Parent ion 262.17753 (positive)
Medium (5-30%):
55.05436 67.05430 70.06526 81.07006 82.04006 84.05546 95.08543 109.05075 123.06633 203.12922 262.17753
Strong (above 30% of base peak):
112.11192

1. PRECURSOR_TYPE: [M+H]+
2. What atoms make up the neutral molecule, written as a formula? C12H19N7
3. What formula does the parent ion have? C12H20N7+
4. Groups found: secondary amine
5. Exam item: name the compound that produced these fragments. N-{[1-(methylamino)cyclohexyl]methyl}-[1,2,3,4]tetrazolo[1,5-a]pyrazin-8-amine
6. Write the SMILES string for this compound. CNC1(CNc2nccn3nnnc23)CCCCC1
7. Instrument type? Orbitrap ID-X
8. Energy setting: NCE 15/20/30/60 merged
